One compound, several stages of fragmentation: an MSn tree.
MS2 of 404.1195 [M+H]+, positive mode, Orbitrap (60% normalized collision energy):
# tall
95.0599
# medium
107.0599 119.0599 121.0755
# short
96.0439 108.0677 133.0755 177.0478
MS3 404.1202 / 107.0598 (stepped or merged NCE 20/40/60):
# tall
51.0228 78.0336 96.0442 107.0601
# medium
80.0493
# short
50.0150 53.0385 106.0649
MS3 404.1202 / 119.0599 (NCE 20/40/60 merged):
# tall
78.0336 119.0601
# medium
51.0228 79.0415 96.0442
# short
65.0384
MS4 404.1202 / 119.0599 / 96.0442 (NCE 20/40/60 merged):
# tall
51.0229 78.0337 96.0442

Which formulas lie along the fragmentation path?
C18H22N5O2S2+, minus C12H15N3O2S2 gives C6H7N2+
C18H22N5O2S2+, minus C11H15N3O2S2 gives C7H7N2+
{"formula": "C18H21N5O2S2", "smiles": "n1(CC)nccc1-c1csc(S(=O)(=O)N2CCN(c3ccccn3)CC2)c1", "name": "1-{[4-(1-ETHYL-1H-PYRAZOL-5-YL)THIOPHEN-2-YL]SULFONYL}-4-(PYRIDIN-2-YL)PIPERAZINE"}
